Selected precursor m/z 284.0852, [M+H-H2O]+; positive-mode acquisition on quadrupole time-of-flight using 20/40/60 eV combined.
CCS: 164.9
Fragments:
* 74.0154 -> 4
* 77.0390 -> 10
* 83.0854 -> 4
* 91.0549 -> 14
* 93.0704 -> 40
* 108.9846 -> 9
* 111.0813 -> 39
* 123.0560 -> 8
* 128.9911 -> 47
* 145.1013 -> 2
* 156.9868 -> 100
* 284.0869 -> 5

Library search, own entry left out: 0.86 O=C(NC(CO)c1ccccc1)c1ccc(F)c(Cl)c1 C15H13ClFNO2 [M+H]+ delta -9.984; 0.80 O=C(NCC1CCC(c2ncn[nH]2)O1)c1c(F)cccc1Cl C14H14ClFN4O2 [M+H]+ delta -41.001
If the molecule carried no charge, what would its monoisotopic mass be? 301.0881
What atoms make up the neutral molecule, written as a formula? C14H17ClFNO3
Give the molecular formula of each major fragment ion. 156.9868 C7H3ClFO+, 128.9911 C6H3ClF+, 111.0813 C7H11O+, 93.0704 C7H9+, 77.0390 C6H5+
Characteristic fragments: 77.0390 = phenyl
SMILES: CC(C)CC(CNC(=O)c1cccc(F)c1Cl)C(=O)O
